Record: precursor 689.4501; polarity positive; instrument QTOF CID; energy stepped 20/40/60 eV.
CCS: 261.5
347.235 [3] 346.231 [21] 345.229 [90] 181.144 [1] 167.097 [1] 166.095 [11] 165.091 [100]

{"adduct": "[2M+H]+", "formula": "C19H28N4O2", "fragments": "345.229 C19H29N4O2+, 165.091 C10H13O2+", "smiles": "COc1cc(C)c(CN(C)Cc2nnc3n2CCCCC3)cc1OC"}
